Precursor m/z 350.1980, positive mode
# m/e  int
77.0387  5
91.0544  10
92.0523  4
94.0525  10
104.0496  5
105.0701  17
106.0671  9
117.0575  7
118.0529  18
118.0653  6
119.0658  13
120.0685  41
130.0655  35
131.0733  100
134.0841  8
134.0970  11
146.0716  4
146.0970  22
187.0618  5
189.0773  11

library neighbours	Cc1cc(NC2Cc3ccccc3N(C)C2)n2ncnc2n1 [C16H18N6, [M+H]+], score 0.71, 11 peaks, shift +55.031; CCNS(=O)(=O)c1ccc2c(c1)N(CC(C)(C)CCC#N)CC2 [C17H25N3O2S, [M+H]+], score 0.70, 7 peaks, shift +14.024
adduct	[M+H]+
formula	C20H23N5O
fragments	131.0733 C9H9N+; 130.0655 C9H8N+; 120.0685 C7H8N2+
diagnostic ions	91.0544 = benzyl/tropylium
smiles	CC(C)c1noc(-c2ccnc(N3CCN(C)c4ccccc4C3)c2)n1
name	1-methyl-4-{4-[3-(propan-2-yl)-1,2,4-oxadiazol-5-yl]pyridin-2-yl}-2,3,4,5-tetrahydro-1H-1,4-benzodiazepine
instrument	Bruker timsTOF Pro 2
collision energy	60 eV
ccs	189.8
